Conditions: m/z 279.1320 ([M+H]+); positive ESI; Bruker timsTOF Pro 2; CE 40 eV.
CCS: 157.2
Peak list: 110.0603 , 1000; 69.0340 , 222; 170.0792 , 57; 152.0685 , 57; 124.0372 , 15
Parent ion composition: C12H18F3N2O2+. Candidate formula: C12H17F3N2O2. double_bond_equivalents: 4. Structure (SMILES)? Cc1nc(CN2CCCC(O)(C(F)(F)F)C2)c(C)o1.
